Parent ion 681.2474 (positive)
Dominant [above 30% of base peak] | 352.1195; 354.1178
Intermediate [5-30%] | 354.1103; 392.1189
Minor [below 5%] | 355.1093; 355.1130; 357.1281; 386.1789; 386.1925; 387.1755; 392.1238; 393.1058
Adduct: [2M+Na]+
Formula: C18H20ClN3O
Instrument: Bruker timsTOF Pro 2
Collision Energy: 20 eV
Ccs: 266.7
